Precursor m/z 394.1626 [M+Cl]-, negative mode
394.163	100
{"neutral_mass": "359.1933", "formula": "C16H24F3N5O", "instrument": "Orbitrap ID-X", "collision_energy": "NCE 15"}
